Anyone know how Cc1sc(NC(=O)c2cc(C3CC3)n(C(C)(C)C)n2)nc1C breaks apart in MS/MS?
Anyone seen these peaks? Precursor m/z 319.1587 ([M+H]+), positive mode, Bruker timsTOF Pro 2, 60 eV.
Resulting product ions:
{"mz_values": [77.0390, 80.0497, 87.0267, 129.0489, 135.0561, 159.0446],
 "intensity_values": [95, 7, 17, 72, 100, 7]}
CCS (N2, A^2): 181.6
